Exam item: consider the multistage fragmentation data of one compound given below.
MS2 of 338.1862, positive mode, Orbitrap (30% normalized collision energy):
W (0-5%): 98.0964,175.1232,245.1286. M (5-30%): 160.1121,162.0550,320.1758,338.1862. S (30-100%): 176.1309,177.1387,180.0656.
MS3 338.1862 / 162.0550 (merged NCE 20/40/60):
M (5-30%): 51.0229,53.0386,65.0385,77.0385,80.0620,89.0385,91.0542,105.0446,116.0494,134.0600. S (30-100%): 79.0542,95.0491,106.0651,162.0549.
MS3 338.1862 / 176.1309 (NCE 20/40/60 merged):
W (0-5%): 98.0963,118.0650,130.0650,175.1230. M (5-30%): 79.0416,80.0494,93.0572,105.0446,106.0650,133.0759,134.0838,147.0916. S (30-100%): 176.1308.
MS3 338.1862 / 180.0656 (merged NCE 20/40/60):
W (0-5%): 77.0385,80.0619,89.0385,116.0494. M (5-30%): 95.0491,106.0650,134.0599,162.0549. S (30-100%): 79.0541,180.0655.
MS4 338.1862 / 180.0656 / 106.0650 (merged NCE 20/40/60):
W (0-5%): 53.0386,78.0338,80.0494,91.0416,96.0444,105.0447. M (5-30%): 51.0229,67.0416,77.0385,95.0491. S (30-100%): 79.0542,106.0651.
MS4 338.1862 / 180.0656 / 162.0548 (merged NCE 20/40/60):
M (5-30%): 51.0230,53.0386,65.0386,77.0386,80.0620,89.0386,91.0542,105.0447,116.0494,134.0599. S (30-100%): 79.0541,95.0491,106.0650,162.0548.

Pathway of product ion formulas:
C20H24N3O2+, minus C11H16N2 gives C9H8NO2+
C20H24N3O2+, minus C9H8NO2 gives C11H16N2+
adduct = [M+H]+
formula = C20H23N3O2
smiles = O=C(c1ccc(C2CC2)[nH]c1=O)N1CCCCCC1c1ccncc1
